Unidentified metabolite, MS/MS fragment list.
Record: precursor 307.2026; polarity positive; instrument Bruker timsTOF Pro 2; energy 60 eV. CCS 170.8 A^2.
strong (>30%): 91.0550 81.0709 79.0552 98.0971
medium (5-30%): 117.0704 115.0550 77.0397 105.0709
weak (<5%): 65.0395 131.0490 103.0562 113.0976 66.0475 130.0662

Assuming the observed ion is [M+H]+, M is 307.2026 - 1.0073 = 306.1953 Da.
10 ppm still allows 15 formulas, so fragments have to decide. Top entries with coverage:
C10H26N8OS +1.0 ppm, 55%
C17H26N2O3 +3.2 ppm, 100%
C15H23FN6 -4.9 ppm, 100%
C11H27N6O2P +6.6 ppm, 55%
C22H26O -9.9 ppm, 90%
Tie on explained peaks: C17H26N2O3 vs C15H23FN6. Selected C17H26N2O3 at +3.2 ppm, RDBE 6.
With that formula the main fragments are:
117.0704 C9H9+, loss of C8H18N2O3
98.0971 C6H12N+, loss of C11H15NO3
91.0550 C7H7+, loss of C10H20N2O3; benzyl/tropylium
81.0709 C6H9+, loss of C11H18N2O3
79.0552 C6H7+, loss of C11H20N2O3
The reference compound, COC1CCCCC1NC(=O)NC(CO)Cc1ccccc1, has the formula C17H26N2O3.
